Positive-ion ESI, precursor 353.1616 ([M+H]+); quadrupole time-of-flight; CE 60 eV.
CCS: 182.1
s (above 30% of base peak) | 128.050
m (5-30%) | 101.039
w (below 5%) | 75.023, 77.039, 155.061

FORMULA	C19H20N4O3
SMILES	CC(C)c1nnc(C2CN(C(=O)c3ccc4ccccc4n3)CCO2)o1
